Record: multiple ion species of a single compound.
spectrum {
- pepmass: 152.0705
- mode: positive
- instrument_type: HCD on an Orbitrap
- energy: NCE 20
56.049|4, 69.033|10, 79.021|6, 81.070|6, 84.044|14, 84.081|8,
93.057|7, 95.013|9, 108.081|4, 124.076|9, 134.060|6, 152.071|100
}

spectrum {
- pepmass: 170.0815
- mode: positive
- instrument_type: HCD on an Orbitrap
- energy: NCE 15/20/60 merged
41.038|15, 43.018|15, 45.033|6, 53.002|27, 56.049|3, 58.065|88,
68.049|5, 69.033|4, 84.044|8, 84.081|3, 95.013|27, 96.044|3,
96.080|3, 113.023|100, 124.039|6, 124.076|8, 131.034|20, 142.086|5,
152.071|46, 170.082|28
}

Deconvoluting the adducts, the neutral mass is 169.0738 from 152.0705 as [M+H-H2O]+; 169.0742 from 170.0815 as [M+H]+.
- what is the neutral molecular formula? C8H11NO3
- Fragment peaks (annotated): from the [M+H-H2O]+ precursor, 124.076 C7H10NO+, 95.013 C5H3O2+, 84.081 C5H10N+, 84.044 C4H6NO+, 69.033 C4H5O+
- Propose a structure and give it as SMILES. O=C(O)C1(C(=O)NC2CC2)CC1
